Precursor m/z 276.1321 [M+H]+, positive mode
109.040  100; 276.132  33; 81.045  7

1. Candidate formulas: C12H16F3N3O (+1.0 ppm), C9H17N5O5 (+6.7 ppm), C12H19F2N3S (-7.1 ppm), C7H19F2N5O2S (+7.5 ppm); 16 CHNOPSFCl formulas within 10 ppm
2. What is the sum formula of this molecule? C12H16F3N3O
3. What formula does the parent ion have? C12H17F3N3O+
4. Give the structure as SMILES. Cn1cnc(C(=O)N2CCCC(CC(F)(F)F)C2)c1
5. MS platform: Bruker timsTOF Pro 2
6. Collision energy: 20/40/60 eV combined
7. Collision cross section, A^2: 155.8
